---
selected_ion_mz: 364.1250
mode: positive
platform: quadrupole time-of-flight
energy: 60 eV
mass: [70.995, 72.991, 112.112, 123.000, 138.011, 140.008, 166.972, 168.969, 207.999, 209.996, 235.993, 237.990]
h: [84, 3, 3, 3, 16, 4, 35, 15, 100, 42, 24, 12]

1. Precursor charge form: [M+H]+
2. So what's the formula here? C18H22ClN3OS
3. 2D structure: c1(-c2cccc(Cl)c2)nc(C)c(C(=O)N2CCCC(C(C)N)C2)s1
